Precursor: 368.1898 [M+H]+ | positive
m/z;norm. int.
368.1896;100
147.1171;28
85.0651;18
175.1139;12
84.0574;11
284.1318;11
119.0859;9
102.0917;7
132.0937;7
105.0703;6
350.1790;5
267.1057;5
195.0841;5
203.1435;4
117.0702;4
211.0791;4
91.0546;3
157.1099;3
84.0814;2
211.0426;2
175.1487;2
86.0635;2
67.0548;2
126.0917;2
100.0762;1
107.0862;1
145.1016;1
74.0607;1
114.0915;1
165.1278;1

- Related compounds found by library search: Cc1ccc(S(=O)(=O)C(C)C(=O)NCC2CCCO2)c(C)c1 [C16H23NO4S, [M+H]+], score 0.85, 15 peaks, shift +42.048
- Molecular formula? C19H29NO4S
- Any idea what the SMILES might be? Cc1ccc(C(C)(C)C)cc1S(=O)(=O)C(C)C(=O)NCC1CCCO1
- Record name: 2-(5-tert-butyl-2-methylbenzenesulfonyl)-N-[(oxolan-2-yl)methyl]propanamide
- MS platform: Bruker timsTOF Pro 2
- Which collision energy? stepped 20/40/60 eV
- CCS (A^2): 191.8
